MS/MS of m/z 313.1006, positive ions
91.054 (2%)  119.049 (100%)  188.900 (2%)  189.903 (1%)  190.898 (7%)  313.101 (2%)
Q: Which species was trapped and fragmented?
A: [M+H]+
Q: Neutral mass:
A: 312.0932
Q: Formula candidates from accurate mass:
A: C17H16N2O2S (+0.2 ppm), C17H13F5 (-1.3 ppm), C14H17FN2O3S (-3.4 ppm); 26 CHNOPSFCl formulas within 5 ppm
Q: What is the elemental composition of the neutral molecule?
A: C17H16N2O2S
Q: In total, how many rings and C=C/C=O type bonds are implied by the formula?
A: 11
Q: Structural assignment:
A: CCOc1ccc2nc(NC(=O)c3ccccc3C)sc2c1
Q: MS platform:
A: Orbitrap ID-X
Q: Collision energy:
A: NCE 30
